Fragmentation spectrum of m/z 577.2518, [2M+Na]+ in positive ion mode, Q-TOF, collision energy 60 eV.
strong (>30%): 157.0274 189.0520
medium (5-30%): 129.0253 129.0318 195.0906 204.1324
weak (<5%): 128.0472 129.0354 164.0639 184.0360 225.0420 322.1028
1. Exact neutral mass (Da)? 277.1314
2. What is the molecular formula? C15H19NO4
3. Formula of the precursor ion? C30H38N2NaO8+
4. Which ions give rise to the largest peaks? 189.0520 C9H10NaO3+; 157.0274 C10H5O2+; 129.0318 C7H6NaO+
5. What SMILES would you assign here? COC(C(=O)N1CCCCC1C(=O)O)c1ccccc1
6. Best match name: 1-(2-methoxy-2-phenylacetyl)piperidine-2-carboxylic acid
